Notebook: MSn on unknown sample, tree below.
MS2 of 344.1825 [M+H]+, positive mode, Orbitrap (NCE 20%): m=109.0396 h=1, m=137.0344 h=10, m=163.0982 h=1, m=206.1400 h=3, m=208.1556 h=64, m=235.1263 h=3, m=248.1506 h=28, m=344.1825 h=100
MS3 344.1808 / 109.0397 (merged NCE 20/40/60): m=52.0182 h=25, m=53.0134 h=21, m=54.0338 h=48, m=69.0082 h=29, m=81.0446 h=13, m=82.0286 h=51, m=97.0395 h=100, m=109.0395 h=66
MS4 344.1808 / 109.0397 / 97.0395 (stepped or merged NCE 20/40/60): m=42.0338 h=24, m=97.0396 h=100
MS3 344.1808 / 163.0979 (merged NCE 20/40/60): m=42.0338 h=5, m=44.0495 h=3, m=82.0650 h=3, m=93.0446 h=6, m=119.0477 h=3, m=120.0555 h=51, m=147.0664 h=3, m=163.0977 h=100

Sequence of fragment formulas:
C16H22N7O2+, minus C11H17N5O gives C5H5N2O+, minus C gives C4H5N2O+
C16H22N7O2+, minus C8H11N3O2 gives C8H11N4+
{"formula": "C16H21N7O2", "smiles": "CN(C)c1ccc(N2CCN(C(=O)COc3ncccn3)CC2)nn1"}
